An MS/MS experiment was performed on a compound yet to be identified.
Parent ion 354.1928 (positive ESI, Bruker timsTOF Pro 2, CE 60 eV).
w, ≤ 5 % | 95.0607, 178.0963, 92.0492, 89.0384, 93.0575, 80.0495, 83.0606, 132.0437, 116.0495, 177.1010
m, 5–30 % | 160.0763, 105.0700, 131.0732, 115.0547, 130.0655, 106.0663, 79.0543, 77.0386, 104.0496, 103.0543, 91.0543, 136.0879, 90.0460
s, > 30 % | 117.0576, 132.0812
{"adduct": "[M+H]+", "formula": "C19H23N5O2", "groups": "amide, lactam, pyridine, pyrazole", "smiles": "Cc1nc(C2CC2)ccc1C(=O)NC1CCC(=O)NC1c1ccnn1C", "name": "6-cyclopropyl-2-methyl-N-[(2R,3R)-2-(1-methyl-1H-pyrazol-5-yl)-6-oxopiperidin-3-yl]pyridine-3-carboxamide"}
